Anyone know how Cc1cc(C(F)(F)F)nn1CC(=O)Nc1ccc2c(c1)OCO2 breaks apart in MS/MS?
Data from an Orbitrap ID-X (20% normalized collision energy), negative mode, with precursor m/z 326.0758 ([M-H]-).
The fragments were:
136.0404[2] = C7H6NO2-
143.0428[7] = C6H5F2N2-
149.0334[5] = C5H4F3N2-
163.0490[14] = C6H6F3N2-
189.0284[11] = C7H4F3N2O-
326.0768[100] = C14H11F3N3O3-
